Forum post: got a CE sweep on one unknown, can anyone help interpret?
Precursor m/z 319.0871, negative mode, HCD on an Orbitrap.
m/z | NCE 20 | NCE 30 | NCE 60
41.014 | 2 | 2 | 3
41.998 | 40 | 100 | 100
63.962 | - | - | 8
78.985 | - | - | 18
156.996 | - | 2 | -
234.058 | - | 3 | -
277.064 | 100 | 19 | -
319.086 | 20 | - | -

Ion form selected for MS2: [M-H]-. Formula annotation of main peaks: 78.985 CH3O2S-, 41.998 CNO-. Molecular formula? C14H16N4O3S. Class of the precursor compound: Organoheterocyclic compounds > Pyrroles > Substituted pyrroles. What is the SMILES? Cc1cc(-n2cccc2)c(S(C)(=O)=O)cc1C(=O)N=C(N)N. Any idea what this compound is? Eniporide.
